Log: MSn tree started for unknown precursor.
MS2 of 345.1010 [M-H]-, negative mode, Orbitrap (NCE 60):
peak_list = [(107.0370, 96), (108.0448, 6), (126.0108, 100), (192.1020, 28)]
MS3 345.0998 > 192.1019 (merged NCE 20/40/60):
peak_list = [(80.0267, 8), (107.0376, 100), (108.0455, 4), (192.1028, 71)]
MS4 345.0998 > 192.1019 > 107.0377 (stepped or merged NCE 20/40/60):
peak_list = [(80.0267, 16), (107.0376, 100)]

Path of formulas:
C18H18ClN2O3- -(C7H4ClNO)-> C11H14NO2- -(C5H9O)-> C6H5NO-
Determine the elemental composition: C18H19ClN2O3
Translate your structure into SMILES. O=C(Nc1ccc(Cl)cc1)Nc1cccc(OCC2CCCO2)c1
Structure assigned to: N-(4-chlorophenyl)-N'-[3-(tetrahydro-2-furanylmethoxy)phenyl]urea
